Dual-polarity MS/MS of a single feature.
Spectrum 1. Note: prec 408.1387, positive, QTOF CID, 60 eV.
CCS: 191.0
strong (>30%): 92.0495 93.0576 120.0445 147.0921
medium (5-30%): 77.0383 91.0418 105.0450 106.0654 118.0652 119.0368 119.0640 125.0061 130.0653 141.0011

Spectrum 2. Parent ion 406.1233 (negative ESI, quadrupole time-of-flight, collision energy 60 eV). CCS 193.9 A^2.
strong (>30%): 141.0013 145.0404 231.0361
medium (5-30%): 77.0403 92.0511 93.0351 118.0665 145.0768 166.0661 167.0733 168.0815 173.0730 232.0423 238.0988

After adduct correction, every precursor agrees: 407.1314 from 408.1387 as [M+H]+, 407.1306 from 406.1233 as [M-H]-.
formula: C22H21N3O3S
fragments: from the [M+H]+ precursor, 147.0921 C9H11N2+; 125.0061 C6H5OS+; 120.0445 C7H6NO+; 93.0576 C6H7N+; 92.0495 C6H6N+
smiles: O=C(c1cccc(NS(=O)(=O)c2ccccc2)c1)N1CCCC1c1cccnc1
name: N-{3-[2-(pyridin-3-yl)pyrrolidine-1-carbonyl]phenyl}benzenesulfonamide
